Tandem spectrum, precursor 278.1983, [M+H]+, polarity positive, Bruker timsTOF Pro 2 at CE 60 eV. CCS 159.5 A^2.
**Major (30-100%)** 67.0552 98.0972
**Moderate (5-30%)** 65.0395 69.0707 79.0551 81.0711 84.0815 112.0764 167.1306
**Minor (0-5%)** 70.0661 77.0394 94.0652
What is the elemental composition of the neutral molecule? C14H23N5O. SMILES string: NC1CCC(C(=O)N2CCCC(Cn3cncn3)C2)C1.
